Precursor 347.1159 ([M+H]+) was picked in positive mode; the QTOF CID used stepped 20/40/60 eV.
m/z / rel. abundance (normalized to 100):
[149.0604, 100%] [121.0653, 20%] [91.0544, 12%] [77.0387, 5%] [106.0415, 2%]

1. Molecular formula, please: C18H19ClN2O3
2. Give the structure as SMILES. c1cccc(C(=O)NCCNC(=O)c2ccc(OC)cc2C)c1Cl
